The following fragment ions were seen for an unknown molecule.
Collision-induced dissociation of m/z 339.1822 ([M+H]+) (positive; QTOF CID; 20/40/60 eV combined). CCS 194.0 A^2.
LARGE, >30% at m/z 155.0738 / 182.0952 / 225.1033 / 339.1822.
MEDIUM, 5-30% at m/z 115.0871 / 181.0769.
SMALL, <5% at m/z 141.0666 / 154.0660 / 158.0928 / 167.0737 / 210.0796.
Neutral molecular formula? C19H22N4O2
Molecular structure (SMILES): CC(=O)NC1CN(C(=O)NC(C)c2ccc(-c3ccncc3)cc2)C1
What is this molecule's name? 3-acetamido-N-{1-[4-(pyridin-4-yl)phenyl]ethyl}azetidine-1-carboxamide
